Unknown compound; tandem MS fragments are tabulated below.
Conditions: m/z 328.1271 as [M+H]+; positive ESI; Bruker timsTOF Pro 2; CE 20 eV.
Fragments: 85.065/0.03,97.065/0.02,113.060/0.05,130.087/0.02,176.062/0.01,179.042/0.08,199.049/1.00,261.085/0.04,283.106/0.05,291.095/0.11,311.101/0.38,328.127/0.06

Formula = C15H16F3N3O2
Smiles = C(N)(=O)C1(CNc2cc(C#N)ccc2C(F)(F)F)CCOCC1
